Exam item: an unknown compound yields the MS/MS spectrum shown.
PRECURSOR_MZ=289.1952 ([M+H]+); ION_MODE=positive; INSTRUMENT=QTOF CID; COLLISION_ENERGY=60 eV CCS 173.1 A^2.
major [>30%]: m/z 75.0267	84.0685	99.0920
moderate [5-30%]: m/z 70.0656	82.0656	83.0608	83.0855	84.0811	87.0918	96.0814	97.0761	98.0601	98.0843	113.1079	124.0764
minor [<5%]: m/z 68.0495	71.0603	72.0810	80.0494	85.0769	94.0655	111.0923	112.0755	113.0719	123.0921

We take [M+H]+, so the intact neutral weighs 289.1952 - 1.0073 = 288.1879 Da.
Note: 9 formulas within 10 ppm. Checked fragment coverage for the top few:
C12H22F2N6 +1.8 ppm, 77%
C9H23F3N6O -2.2 ppm, 3%
C14H28N2O2S +2.7 ppm, 100%
m/z 75.0267 cannot arise from C12H22F2N6, but from C14H28N2O2S it is readily C3H7S+.
Since C14H28N2O2S explains more fragment intensity than any rival, it was chosen (+2.7 ppm, RDBE 2).
Annotated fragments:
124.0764 C7H10NO+, loss of C7H19NOS
113.1079 C6H13N2+, loss of C8H16O2S
99.0920 C5H11N2+, loss of C9H18O2S
98.0601 C5H8NO+, loss of C9H21NOS
84.0811 C5H10N+, loss of C9H19NO2S
84.0685 C4H8N2+, loss of C10H21O2S
82.0656 C5H8N+, loss of C9H21NO2S
75.0267 C3H7S+, loss of C11H22N2O2
70.0656 C4H8N+, loss of C10H21NO2S
Fragment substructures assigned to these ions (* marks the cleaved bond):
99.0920 *CN1CCN(*)CC1
84.0685 *N1CCN(*)CC1
75.0267 *CCSC
So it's CSCCC(=O)N1CCN(CC(O)C(C)(C)C)CC1, which fits C14H28N2O2S.
